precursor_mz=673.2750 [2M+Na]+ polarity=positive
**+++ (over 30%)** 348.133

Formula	C18H19N3O3
Fragments	348.133 C18H19N3NaO3+
Instrument	Bruker timsTOF Pro 2
Collision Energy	40 eV
Ccs	273.5
